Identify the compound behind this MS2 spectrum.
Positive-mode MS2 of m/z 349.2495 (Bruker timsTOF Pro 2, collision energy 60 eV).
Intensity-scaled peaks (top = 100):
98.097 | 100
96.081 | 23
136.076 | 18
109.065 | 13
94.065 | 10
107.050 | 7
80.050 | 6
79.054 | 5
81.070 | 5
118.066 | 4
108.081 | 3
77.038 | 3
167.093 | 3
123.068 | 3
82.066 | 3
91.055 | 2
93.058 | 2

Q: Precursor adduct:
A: [M+H]+
Q: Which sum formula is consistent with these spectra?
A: C20H32N2O3
Q: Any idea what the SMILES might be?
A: Cc1ccc(C2CN(CC3CCN(C(=O)C(C)(C)C)CC3)CCO2)o1
